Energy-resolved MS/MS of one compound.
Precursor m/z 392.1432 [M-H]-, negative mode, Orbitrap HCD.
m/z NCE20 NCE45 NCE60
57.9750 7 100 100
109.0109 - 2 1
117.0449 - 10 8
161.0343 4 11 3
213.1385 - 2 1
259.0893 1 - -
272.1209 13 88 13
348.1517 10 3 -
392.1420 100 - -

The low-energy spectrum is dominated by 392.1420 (C22H22N3O2S-), the high-energy spectrum by 57.9750 (CNS-).
- Major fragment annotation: 57.9750 CNS-
- Molecular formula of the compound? C22H23N3O2S
- Identify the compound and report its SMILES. Cc1cccc(NC2=NC(=S)N(c3cccc(C(=O)O)c3)C23CCCCC3)c1
